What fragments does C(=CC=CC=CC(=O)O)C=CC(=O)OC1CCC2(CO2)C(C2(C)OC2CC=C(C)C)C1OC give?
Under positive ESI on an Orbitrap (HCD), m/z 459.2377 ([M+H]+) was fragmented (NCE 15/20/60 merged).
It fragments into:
30-100%: m/z 79.054 [C6H7+]; 91.054 [C7H7+]; 103.054 [C8H7+]; 105.070 [C8H9+]; 131.049 [C9H7O+]; 177.055 [C10H9O3+]; 215.144 [C15H19O+]
5-30%: m/z 69.070 [C5H9+]; 95.049 [C6H7O+]; 107.085 [C8H11+]; 119.086 [C9H11+]; 121.065 [C8H9O+]; 125.096 [C8H13O+]; 131.085 [C10H11+]; 149.060 [C9H9O2+]; 233.155 [C15H21O2+]
